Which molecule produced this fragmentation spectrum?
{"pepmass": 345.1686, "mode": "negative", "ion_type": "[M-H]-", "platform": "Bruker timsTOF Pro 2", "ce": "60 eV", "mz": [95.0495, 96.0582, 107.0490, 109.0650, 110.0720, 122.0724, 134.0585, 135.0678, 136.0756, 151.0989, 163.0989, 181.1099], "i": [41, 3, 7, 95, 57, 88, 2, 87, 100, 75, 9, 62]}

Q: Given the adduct [M-H]-, what is the neutral mass? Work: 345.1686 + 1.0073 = 346.1759 Da.
Even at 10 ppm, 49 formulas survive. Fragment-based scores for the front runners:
C16H22N6O3 +1.6 ppm, 100%
C15H26N2O7 +5.4 ppm, 100%
C20H26O5 -6.2 ppm, 100%
On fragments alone C16H22N6O3 and C20H26O5 are a draw. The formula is C16H22N6O3 (+1.6 ppm, RDBE 9).
Major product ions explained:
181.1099 C8H13N4O-, loss of C8H8N2O2
163.0989 C8H11N4-, loss of C8H10N2O3
151.0989 C7H11N4-, loss of C9H10N2O3
135.0678 C6H7N4-, loss of C10H14N2O3
122.0724 C6H8N3-, loss of C10H13N3O3
110.0720 C5H8N3-, loss of C11H13N3O3
95.0495 C6H7O-, loss of C10H14N6O2
It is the C16H22N6O3 compound drawn as C1CC1c1noc(CCC(=O)N2CCOC(c3nc(CC)n[nH]3)C2)n1.
